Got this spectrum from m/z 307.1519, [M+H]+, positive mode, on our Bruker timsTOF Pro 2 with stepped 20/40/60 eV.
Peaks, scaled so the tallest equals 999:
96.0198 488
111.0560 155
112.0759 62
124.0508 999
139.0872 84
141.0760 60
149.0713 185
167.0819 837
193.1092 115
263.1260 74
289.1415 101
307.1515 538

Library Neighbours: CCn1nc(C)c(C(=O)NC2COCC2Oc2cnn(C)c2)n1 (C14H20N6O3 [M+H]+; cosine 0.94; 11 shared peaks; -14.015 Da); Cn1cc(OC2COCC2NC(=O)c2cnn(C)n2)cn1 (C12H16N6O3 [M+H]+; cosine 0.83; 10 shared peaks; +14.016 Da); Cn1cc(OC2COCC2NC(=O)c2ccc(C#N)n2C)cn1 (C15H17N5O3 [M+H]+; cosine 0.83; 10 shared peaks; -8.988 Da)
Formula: C13H18N6O3
Smiles: CCn1ncc(C(=O)NC2COCC2Oc2cnn(C)c2)n1
Name: 2-ethyl-N-[(3S,4S)-4-[(1-methyl-1H-pyrazol-4-yl)oxy]oxolan-3-yl]-2H-1,2,3-triazole-4-carboxamide
